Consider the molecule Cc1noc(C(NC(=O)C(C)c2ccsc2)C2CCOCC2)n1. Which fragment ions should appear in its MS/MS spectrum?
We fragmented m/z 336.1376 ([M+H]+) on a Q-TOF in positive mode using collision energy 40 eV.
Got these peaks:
67.0545/22 "C5H7+"
77.0386/45 "C6H5+"
97.0651/70 "C6H9O+"
111.0269/1000 "C6H7S+"
113.0224/44
114.0919/75 "C6H12NO+"
CCS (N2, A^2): 176.2
